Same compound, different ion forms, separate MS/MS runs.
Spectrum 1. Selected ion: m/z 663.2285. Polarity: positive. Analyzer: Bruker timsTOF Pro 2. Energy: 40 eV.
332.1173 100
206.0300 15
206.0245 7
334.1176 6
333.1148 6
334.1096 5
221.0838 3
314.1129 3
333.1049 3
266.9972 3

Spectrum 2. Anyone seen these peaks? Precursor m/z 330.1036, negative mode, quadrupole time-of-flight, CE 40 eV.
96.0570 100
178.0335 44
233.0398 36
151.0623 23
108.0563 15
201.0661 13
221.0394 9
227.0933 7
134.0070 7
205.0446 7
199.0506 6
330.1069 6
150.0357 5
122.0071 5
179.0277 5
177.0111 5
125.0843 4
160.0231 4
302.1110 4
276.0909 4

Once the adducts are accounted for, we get 331.1106 from 663.2285 as [2M+H]+; 331.1109 from 330.1036 as [M-H]-.
Formula: C15H17N5O2S
Give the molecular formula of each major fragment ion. from the [2M+H]+ precursor, 332.1173 C15H18N5O2S+
Structure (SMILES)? Cc1nc(CCNC(=O)c2ccc3c(c2)NC(=O)C(C)S3)n[nH]1
